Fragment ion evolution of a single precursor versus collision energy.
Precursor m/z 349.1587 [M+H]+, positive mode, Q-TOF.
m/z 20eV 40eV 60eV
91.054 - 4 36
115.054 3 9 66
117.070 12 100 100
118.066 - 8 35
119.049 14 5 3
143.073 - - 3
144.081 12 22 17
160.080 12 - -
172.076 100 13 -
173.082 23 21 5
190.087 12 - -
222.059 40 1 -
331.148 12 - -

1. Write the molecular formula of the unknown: C18H24N2O3S
2. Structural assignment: S(=O)(Cc1coc(-c2ccc(C)cc2)n1)C(C)C(=O)NC(C)(C)C
